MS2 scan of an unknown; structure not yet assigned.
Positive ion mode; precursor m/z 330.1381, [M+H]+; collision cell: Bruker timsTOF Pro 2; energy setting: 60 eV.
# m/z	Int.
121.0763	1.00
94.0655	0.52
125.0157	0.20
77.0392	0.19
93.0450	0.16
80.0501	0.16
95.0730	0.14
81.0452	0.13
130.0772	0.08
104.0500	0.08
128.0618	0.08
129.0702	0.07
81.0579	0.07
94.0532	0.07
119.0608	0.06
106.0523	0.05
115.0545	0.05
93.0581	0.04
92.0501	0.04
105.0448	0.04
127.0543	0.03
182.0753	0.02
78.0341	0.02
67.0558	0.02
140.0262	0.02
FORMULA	C18H20ClN3O
SMILES	c1n[nH]c2c1C(C(=O)NC1(Cc3cccc(Cl)c3)CC1)CCC2
